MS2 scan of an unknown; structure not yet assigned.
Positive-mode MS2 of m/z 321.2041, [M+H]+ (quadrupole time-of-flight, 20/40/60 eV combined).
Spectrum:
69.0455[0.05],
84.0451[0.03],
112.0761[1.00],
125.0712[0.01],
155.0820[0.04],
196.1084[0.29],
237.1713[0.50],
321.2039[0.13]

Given [M+H]+, one obtains M = 321.2041 - 1.0073 = 320.1968 Da.
22 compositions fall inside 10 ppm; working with C15H24N6O2 (+2.3 ppm; RDBE 7).
How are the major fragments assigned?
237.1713 C12H21N4O+, loss of C3H4N2O
196.1084 C9H14N3O2+, loss of C6H11N3
155.0820 C7H11N2O2+, loss of C8H14N4
112.0761 C6H10NO+, loss of C9H15N5O
69.0455 C3H5N2+, loss of C12H20N4O2
Cleaved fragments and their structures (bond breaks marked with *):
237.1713 *C1C(C)OCCN1Cc1ncnn1CC(C)C
196.1084 *CN1CCOC(C)C1c1nc(C)no1
155.0820 *COC(C)C(*)c1nc(C)no1
112.0761 *CN1CCOC(C)C1*
Taken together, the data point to Cc1noc(C2C(C)OCCN2Cc2ncnn2CC(C)C)n1 (C15H24N6O2).
